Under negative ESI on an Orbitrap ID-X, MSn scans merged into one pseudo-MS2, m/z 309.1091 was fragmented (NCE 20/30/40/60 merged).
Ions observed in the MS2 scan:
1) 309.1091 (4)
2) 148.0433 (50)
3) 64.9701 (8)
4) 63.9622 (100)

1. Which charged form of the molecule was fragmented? [M-H]-
2. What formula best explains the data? C12H20F2N2O3S
3. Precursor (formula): C12H19F2N2O3S-
4. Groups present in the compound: sulfone, urea
5. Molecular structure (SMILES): O=C(NC1CCC(F)(F)CC1)N1CCCS(=O)(=O)CC1
